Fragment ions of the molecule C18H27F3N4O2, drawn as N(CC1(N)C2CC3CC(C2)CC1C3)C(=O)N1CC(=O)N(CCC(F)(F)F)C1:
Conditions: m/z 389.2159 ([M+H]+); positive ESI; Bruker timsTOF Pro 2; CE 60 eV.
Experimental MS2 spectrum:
219.150 = 7
183.075 = 5
135.117 = 8
126.053 = 100
119.086 = 4
106.047 = 4
91.055 = 4
85.040 = 3
Collision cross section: 194.1
